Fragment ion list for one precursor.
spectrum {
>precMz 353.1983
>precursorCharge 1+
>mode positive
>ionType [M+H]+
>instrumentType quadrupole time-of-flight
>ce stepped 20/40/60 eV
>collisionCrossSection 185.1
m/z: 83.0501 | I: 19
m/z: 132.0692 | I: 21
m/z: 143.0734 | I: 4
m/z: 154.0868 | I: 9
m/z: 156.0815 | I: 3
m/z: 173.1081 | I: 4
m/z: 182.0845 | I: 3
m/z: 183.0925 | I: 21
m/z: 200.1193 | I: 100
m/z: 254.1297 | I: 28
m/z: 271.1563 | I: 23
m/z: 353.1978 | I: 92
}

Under [M+H]+, neutral M equals 353.1983 - 1.0073 = 352.1910 Da.
38 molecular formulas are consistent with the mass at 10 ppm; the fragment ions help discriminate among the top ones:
C11H26FN8O2P +2.8 ppm, 89%
C20H24N4O2 +3.1 ppm, 92%
C10H22F2N10O2 +4.3 ppm, 82%
C13H21FN10O +7.5 ppm, 88%
The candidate C20H24N4O2 wins on explained fragment intensity; error +3.1 ppm, RDBE 11.
How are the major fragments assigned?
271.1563 C15H19N4O+, loss of C5H6O
254.1297 C15H16N3O+, loss of C5H9NO
200.1193 C12H14N3+, loss of C8H11NO2
183.0925 C12H11N2+, loss of C8H14N2O2
83.0501 C5H7O+, loss of C15H18N4O
Explained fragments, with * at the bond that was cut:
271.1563 *NCCC(=O)Nc1c2c(nn1-c1ccccc1)CCC2
254.1297 *CCC(=O)Nc1c2c(nn1-c1ccccc1)CCC2
200.1193 *Nc1c2c(nn1-c1ccccc1)CCC2
183.0925 *c1c2c(nn1-c1ccccc1)CCC2
The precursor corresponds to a C20H24N4O2 species with structure c12c(nn(-c3ccccc3)c1NC(=O)CCNC(=O)C1CC1C)CCC2.
